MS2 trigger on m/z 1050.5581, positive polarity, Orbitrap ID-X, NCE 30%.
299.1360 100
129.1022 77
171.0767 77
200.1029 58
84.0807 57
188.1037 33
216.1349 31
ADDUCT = [M+H]+
FORMULA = C46H75N13O15
PRECURSOR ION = C46H76N13O15+
FRAGMENTS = 216.1349 C9H18N3O3+, 188.1037 C7H14N3O3+, 171.0767 C7H11N2O3+, 129.1022 C6H13N2O+, 84.0807 C5H10N+
GROUPS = carboxylic acid, amide, alcohol, primary amine, benzene ring
SMILES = CC(=O)NCC(=O)NC(C)C(=O)NC(CCC(N)=O)C(=O)NC(Cc1ccccc1)C(=O)NC(CO)C(=O)NC(CCCCN)C(=O)NC(C(=O)NC(C)C(=O)NC(C)C(=O)NC(CCCCN)C(=O)O)C(C)O
